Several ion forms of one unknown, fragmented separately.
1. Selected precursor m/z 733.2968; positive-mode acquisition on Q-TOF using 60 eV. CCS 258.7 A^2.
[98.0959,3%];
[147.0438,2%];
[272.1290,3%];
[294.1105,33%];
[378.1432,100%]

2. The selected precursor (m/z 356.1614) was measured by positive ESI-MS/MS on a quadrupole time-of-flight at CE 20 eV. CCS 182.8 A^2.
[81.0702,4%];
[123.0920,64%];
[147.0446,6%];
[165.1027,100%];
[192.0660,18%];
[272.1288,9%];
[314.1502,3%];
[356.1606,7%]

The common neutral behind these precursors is 355.1538 from 733.2968 as [2M+Na]+, 355.1541 from 356.1614 as [M+H]+.
{"formula": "C19H21N3O4", "fragments": "from the [2M+Na]+ precursor, 378.1432 C19H21N3NaO4+; 294.1105 C16H17NNaO3+", "smiles": "Cc1nc(C2(NC(=O)C3Cc4ccccc4C(=O)O3)CCCCC2)no1"}
